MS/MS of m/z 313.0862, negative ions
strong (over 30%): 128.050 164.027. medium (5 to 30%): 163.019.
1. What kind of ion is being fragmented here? [M-H]-
2. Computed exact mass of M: 314.0934
3. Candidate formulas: C16H15ClN4O (+0.1 ppm), C16H23ClS2 (+1.6 ppm), C21H14O3 (-2.6 ppm), C10H19FN2O6S (-4.2 ppm), C14H19O6P (+4.9 ppm); 29 CHNOPSFCl formulas within 5 ppm
4. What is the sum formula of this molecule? C16H15ClN4O
5. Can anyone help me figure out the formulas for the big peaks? 164.027 C9H7ClN-; 128.050 C9H6N-
6. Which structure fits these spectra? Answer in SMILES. Cc1cc(Cl)cc2cc(C(=O)N3Cc4cnn(C)c4C3)[nH]c12
7. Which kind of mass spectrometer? Orbitrap ID-X
8. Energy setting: NCE 60
